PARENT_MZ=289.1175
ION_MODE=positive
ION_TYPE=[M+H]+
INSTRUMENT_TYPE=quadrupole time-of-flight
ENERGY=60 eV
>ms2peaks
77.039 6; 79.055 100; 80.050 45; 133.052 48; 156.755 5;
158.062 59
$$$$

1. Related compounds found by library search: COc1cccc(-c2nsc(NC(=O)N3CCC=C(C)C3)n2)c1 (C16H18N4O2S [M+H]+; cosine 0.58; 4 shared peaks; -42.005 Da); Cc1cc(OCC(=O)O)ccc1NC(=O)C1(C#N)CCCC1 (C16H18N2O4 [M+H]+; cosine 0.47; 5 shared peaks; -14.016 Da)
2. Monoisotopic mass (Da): 288.1110
3. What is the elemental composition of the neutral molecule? C15H16N2O4
4. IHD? 9
5. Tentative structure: Cc1ccc(C(=O)O)cc1NC(=O)C1(C#N)CCOCC1
